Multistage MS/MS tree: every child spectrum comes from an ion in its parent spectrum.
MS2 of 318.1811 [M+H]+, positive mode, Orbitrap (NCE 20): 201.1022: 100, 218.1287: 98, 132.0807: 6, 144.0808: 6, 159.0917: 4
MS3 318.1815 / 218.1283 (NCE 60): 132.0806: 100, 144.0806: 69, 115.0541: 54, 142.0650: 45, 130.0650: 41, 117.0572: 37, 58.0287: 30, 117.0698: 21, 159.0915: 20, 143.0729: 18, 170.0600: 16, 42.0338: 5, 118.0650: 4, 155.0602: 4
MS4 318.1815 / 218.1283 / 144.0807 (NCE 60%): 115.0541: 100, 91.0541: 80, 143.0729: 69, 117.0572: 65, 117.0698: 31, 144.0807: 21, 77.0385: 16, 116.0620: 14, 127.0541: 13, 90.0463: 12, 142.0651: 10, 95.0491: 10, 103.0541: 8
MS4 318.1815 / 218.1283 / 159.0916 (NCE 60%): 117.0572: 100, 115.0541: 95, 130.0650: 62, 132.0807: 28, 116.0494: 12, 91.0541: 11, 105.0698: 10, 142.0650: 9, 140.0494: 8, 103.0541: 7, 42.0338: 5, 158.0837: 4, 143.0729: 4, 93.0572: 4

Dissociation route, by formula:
C17H24N3O3+, minus C5H8O2 gives C12H16N3O+, minus C2H6N2O gives C10H10N+
C17H24N3O3+, minus C5H8O2 gives C12H16N3O+, minus C2H5NO gives C10H11N2+
- Give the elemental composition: C17H23N3O3
- Which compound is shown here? Tert-butyl N-[2-(1H-indol-3-yl)-1-(methylcarbamoyl)ethyl]carbamate
- Predicted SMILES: CNC(=O)C(Cc1c[nH]c2ccccc12)NC(=O)OC(C)(C)C
